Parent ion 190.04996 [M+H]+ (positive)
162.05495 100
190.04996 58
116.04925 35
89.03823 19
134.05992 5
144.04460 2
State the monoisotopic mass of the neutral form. 189.0426
Determine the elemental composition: C10H7NO3
Fragment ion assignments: 162.05495 C9H8NO2+, 116.04925 C8H6N+
Characteristic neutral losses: CO (carbon monoxide) to 162.05495
Predicted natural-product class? Alkaloids / Anthranilic acid alkaloids
Which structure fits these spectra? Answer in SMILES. O=C(O)c1cc(=O)c2ccccc2[nH]1
Which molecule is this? kynurenic acid
Which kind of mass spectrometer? Orbitrap ID-X
Which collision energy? merged NCE 20/30/60
